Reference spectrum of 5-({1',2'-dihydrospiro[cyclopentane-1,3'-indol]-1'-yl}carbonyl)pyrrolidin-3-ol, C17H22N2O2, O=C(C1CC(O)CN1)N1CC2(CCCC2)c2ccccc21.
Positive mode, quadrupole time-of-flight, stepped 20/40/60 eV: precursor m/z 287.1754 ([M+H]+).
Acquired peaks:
mass: 68.0498 86.0604 106.0655 174.1284 287.1758
rel. int.: 30 100 16 49 41
assignment: [C4H6N+] [C4H8NO+] [C7H8N+] [C12H16N+] [C17H23N2O2+]
CCS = 171.8
